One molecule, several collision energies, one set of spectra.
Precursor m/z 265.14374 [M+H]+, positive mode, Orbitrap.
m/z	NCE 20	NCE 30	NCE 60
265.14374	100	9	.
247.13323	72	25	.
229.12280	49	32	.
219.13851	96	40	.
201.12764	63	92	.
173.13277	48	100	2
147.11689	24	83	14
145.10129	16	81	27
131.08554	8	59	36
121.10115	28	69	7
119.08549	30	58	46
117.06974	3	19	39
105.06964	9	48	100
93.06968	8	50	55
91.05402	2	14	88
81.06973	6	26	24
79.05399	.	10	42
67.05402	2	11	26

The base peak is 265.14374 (C15H21O4+) when the collision energy is low and 105.06964 (C8H9+) when it is high.
{"formula": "C15H20O4", "smiles": "C=C1C(=O)OCC1CC=C(C)CC1CC(C)C(=O)O1", "name": "(4R)-3-methylidene-4-[(E)-3-methyl-4-(4-methyl-5-oxooxolan-2-yl)but-2-enyl]oxolan-2-one"}
